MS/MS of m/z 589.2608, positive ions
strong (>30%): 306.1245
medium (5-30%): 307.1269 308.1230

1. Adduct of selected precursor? [2M+Na]+
2. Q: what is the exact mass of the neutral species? 283.1354
3. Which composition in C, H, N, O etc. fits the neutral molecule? C13H21N3O2S
4. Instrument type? Bruker timsTOF Pro 2
5. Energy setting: 60 eV
6. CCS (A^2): 243.8
